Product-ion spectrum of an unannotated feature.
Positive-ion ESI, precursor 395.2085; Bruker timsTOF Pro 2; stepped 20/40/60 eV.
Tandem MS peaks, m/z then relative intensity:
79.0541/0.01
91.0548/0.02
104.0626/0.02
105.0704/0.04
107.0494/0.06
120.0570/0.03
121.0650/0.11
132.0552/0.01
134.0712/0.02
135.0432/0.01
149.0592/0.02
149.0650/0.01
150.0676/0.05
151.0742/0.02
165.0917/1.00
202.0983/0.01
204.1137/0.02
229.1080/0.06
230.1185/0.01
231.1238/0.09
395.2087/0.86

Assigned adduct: [M+H]+. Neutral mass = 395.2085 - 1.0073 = 394.2012 Da.
Mass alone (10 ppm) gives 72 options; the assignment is C22H26N4O3, error +1.9 ppm, RDBE 12.
Assign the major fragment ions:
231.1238 C12H15N4O+, loss of C10H12O2
229.1080 C12H13N4O+, loss of C10H14O2
165.0917 C10H13O2+, loss of C12H14N4O
121.0650 C8H9O+, loss of C14H18N4O2; methoxybenzyl
107.0494 C7H7O+, loss of C15H20N4O2; hydroxybenzyl
Substructures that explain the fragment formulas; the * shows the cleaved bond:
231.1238 *N(C)c1ccc(-c2nc(C)c(C)c(=O)[nH]2)cn1
229.1080 *N(C)c1ccc(-c2nc(C)c(C)c(=O)[nH]2)cn1
165.0917 *Cc1cc(OC)c(OC)cc1C
So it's COc1cc(C)c(CN(C)c2ccc(-c3nc(C)c(C)c(=O)[nH]3)cn2)cc1OC, which fits C22H26N4O3.
